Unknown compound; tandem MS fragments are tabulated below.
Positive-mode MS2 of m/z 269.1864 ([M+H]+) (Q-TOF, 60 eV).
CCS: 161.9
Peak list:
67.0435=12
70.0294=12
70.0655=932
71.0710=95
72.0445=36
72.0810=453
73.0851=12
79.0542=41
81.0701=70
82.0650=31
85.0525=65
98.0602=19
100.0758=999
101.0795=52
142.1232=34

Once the [M+H]+ adduct is accounted for, M = 269.1864 - 1.0073 = 268.1791 Da.
10 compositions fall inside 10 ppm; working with C14H24N2O3 (+1.6 ppm; RDBE 4).
Interpreting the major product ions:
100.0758 C5H10NO+, loss of C9H15NO2; methylene-morpholinium
85.0525 C4H7NO+, loss of C10H18NO2
81.0701 C6H9+, loss of C8H16N2O3
72.0810 C4H10N+, loss of C10H15NO3
70.0655 C4H8N+, loss of C10H17NO3
Bond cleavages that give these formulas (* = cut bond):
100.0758 *C1CN(C)CCO1
85.0525 *C1CN(*)CCO1
81.0701 *C1CCCCC1*
72.0810 *CCN(C)C*
All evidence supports C14H24N2O3 with the connectivity O1CCN(C(=O)C2CN(C)CCO2)C2CCCCC12.
